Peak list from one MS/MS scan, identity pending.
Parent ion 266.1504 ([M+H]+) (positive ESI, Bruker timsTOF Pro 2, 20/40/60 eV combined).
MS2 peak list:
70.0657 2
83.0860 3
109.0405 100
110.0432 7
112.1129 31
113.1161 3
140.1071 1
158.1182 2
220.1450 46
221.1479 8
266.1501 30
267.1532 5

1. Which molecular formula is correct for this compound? C13H19N3O3
2. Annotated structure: n1[nH]c(C)cc1C(=O)N1CCC(C(=O)O)(C(C)C)C1
3. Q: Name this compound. 1-(5-methyl-1H-pyrazole-3-carbonyl)-3-(propan-2-yl)pyrrolidine-3-carboxylic acid
